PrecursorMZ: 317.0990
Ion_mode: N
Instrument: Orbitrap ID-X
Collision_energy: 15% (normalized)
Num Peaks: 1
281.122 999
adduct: [M+Cl]-
neutral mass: 282.1292
candidate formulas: C8H22N6OS2 (-0.2 ppm), C13H16F2N4O (+1.4 ppm), C13H24F2S2 (+3.0 ppm), C11H21F2N2O2P (-4.5 ppm); 8 CHNOPSFCl formulas within 5 ppm
formula: C13H16F2N4O
fragments: 281.122 C13H15F2N4O-
smiles: c1(C#N)ccc(C(=O)NC2CCN(CC(F)F)CC2)[nH]1
